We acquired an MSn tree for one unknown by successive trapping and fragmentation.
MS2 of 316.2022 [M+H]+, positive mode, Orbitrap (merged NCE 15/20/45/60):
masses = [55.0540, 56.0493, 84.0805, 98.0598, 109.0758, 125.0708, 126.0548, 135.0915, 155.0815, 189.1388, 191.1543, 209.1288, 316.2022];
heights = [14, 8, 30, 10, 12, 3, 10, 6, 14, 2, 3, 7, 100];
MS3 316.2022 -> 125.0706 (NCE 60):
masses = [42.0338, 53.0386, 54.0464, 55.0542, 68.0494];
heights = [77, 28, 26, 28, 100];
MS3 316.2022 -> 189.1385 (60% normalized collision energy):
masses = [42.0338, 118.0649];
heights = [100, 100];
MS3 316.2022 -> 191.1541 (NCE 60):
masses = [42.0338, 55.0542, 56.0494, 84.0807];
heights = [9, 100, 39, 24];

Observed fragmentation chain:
C18H26N3O2+ -(C12H17NO)-> C6H9N2O+
C18H26N3O2+ -(C6H9NO2)-> C12H17N2+
C18H26N3O2+ -(C6H7NO2)-> C12H19N2+
1. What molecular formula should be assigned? C18H25N3O2
2. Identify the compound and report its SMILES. CN(c1ccccc1)C1CCN(C(=O)C2CCNC(=O)C2)CC1
